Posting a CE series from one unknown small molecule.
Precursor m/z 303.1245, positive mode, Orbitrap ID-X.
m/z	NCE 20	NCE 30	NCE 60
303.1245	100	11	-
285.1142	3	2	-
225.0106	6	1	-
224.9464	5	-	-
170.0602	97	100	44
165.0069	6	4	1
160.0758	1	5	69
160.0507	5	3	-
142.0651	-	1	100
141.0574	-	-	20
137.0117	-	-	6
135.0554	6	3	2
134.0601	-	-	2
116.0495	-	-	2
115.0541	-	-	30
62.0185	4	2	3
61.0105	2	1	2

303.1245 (C18H15N4O+) dominates at low energy and 142.0651 (C10H8N+) at high energy.
Adduct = [M+H]+
Fragments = 170.0602 C11H8NO+, 142.0651 C10H8N+, 141.0574 C10H7N+
Formula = C18H14N4O
Smiles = O=C(Nc1nc2ccccc2[nH]1)c1cccc(-n2cccc2)c1
Name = MKI-1
